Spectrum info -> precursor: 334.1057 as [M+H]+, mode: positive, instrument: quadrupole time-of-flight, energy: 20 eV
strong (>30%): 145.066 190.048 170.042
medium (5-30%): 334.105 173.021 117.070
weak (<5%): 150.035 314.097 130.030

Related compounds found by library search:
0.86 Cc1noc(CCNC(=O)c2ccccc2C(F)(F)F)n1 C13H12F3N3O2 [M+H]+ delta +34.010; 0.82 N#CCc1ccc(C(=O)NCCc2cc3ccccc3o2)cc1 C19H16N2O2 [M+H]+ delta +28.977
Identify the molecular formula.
C18H14F3NO2
Substructures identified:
amide, benzene ring, furan, trifluoromethyl
What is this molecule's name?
N-[2-(1-benzofuran-2-yl)ethyl]-2-(trifluoromethyl)benzamide
Resolved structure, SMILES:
O=C(NCCc1cc2ccccc2o1)c1ccccc1C(F)(F)F
